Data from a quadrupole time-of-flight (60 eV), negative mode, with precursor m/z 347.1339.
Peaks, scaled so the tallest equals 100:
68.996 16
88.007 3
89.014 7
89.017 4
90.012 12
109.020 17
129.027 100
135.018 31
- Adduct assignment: [M-H]-
- Candidate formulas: C14H19F3N4O3 (+0.7 ppm), C11H20F4N4O4 (-2.6 ppm), C16H28O4S2 (-5.0 ppm); 72 CHNOPSFCl formulas within 10 ppm
- So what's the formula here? C14H19F3N4O3
- Which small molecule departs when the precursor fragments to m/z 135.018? C10H16N2O3
- Give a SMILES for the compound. CNC(=O)C1(COC)CCCN1C(=O)Cn1ccc(C(F)(F)F)n1
